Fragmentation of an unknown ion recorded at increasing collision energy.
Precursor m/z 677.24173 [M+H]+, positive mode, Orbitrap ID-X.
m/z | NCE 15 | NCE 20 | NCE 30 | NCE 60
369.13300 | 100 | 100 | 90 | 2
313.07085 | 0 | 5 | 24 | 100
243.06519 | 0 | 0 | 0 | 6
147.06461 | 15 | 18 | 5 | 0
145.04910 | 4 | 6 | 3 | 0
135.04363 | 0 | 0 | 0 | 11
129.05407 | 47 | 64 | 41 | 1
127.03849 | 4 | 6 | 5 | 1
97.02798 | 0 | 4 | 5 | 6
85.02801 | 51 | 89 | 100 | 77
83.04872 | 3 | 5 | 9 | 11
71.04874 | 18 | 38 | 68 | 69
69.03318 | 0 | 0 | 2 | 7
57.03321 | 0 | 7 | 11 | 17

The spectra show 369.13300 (C21H21O6+) as the strongest signal at low energy, with 313.07085 (C17H13O6+) taking its place at high energy.
FORMULA	C33H40O15
CLASS	Flavonoid glycosides
SMILES	COc1ccc(-c2oc3c(CC=C(C)C)c(O)cc(O)c3c(=O)c2OC2OC(C)C(O)C(O)C2OC2OC(CO)C(O)C(O)C2O)cc1
NAME	Sagittatoside A
MAIN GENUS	Epimedium
